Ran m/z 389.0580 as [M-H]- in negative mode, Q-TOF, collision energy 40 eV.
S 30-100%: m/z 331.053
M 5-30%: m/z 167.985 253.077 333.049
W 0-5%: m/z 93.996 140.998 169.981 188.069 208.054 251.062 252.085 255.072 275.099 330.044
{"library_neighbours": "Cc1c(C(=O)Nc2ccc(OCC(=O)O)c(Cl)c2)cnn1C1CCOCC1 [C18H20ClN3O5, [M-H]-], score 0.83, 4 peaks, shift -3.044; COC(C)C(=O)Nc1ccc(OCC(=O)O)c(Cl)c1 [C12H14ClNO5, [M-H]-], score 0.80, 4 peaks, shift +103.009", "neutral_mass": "390.0652", "candidate_formulas": "C15H19ClN2O6S (+0.1 ppm), C8H18F4N4O5S2 (-0.5 ppm), C12H16FN6O4PS (-5.8 ppm), C18H21ClF2OS2 (-9.7 ppm); 216 CHNOPSFCl formulas within 10 ppm", "formula": "C15H19ClN2O6S", "fragments": "331.053 C13H16ClN2O4S-; 167.985 C7H3ClNO2-", "smiles": "CS(=O)(=O)N1CCC(C(=O)Nc2ccc(OCC(=O)O)c(Cl)c2)CC1"}
